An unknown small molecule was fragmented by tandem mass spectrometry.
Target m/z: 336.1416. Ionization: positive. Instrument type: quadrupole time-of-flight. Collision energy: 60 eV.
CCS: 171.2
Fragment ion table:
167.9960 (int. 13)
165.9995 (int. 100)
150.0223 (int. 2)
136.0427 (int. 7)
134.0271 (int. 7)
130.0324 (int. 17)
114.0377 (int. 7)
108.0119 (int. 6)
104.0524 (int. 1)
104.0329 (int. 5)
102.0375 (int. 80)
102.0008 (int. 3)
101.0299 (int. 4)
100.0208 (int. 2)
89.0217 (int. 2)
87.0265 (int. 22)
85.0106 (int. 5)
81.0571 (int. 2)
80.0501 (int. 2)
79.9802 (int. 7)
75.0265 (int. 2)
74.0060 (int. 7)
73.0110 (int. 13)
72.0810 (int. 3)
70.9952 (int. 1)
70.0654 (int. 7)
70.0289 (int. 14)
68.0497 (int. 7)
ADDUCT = [M+H]+
FORMULA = C13H25N3O3S2
SMILES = O=S(=O)(N(CC)CC)N1CCCC1C(=O)N1CCSCC1
NAME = N,N-diethyl-2-(thiomorpholine-4-carbonyl)pyrrolidine-1-sulfonamide
